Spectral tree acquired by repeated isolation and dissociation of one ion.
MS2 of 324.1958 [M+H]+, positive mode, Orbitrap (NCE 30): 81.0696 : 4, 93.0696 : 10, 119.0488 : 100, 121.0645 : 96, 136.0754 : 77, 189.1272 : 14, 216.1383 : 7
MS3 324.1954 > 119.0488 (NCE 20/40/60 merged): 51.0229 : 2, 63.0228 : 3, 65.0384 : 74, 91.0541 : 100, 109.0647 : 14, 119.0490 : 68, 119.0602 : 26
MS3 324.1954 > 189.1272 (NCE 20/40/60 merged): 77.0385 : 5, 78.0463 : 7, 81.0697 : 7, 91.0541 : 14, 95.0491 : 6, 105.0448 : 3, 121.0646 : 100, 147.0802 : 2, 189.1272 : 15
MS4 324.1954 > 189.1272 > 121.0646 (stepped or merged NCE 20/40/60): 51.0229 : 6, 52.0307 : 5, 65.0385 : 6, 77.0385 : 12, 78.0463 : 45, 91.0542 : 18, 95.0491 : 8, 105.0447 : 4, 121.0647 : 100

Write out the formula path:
C21H26NO2+ -(C13H19NO)-> C8H7O+
C21H26NO2+ -(C8H9NO)-> C13H17O+ -(C5H8)-> C8H9O+
- What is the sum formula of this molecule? C21H25NO2
- Name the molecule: N-((1-(4-methoxyphenyl)cyclopentyl)methyl)-4-methylbenzamide
- Which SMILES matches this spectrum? COc1ccc(C2(CNC(=O)c3ccc(C)cc3)CCCC2)cc1
